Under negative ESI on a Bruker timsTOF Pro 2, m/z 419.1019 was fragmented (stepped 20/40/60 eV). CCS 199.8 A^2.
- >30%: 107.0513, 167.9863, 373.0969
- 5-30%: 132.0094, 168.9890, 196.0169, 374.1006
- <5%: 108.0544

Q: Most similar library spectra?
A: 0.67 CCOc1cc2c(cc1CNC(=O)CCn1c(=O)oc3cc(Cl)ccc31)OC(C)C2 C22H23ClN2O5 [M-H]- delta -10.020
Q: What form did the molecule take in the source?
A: [M+HCOO]-
Q: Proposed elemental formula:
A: C19H19ClN2O4
Q: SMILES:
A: O(CCNC(=O)CCn1c(=O)oc2cc(Cl)ccc21)c1ccc(C)cc1
Q: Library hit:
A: 3-(6-chloro-2-oxo-2,3-dihydro-1,3-benzoxazol-3-yl)-N-[2-(4-methylphenoxy)ethyl]propanamide
